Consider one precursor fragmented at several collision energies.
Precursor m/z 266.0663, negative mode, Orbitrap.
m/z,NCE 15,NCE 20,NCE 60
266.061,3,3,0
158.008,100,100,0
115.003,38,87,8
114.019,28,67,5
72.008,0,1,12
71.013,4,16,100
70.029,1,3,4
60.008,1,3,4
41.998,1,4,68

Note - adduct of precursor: [M-H]-
Note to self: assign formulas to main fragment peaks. 158.008 C5H4NO5-; 115.003 C4H3O4-; 114.019 C4H4NO3-; 41.998 CNO-
Based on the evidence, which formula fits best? C12H13NO6
Which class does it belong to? Carboxylic acids and derivatives / Amino acids, peptides, and analogues
Suggested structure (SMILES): C(=O)(NC(CC(=O)O)C(=O)O)OCc1ccccc1
